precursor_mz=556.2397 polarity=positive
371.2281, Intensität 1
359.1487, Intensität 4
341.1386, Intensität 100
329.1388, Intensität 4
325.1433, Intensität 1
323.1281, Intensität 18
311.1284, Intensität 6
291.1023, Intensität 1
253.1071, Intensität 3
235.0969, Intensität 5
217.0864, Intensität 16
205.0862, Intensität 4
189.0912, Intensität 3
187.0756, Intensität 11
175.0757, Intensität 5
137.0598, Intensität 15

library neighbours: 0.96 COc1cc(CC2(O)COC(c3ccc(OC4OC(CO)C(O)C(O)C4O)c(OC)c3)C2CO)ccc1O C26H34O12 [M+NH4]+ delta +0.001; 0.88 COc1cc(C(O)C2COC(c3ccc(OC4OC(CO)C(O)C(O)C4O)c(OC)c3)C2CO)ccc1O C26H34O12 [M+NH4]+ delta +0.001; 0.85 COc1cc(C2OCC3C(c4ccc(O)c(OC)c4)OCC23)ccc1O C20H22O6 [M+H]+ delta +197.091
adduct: [M+NH4]+
formula: C26H34O12
fragments: 341.1386 C20H21O5+, 323.1281 C20H19O4+, 217.0864 C13H13O3+, 187.0756 C12H11O2+, 137.0598 C8H9O2+
rdbe: 10
np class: Shikimates and Phenylpropanoids; Lignans
groups: phenol, alcohol, methoxy, glycoside, benzene ring
smiles: COc1cc2c(cc1O)C(c1ccc(OC3OC(CO)C(O)C(O)C3O)c(OC)c1)C(CO)C(O)(CO)C2
name: (+)-Cycloolivil glucoside
reported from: Stereospermum cylindricum
instrument: Orbitrap ID-X
collision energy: 20% (normalized)
